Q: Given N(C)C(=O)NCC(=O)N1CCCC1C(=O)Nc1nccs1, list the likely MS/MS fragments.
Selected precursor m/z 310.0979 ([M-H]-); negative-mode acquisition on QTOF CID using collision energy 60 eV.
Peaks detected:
97.995 ... 9 (C3H2N2S-)
99.002 ... 9 (C3H3N2S-)
110.036 ... 7 (C4H4N3O-)
138.068 ... 100 (C6H8N3O-)
140.005 ... 3
153.067 ... 4 (C7H9N2O2-)
162.067 ... 5 (C8H8N3O-)
196.055 ... 7 (C8H10N3OS-)
Ion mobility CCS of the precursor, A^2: 168.6
